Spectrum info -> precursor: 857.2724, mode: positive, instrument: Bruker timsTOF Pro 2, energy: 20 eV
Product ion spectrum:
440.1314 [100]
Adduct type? [2M+Na]+. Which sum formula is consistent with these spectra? C20H18F3N5O2. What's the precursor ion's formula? C40H36F6N10NaO4+.
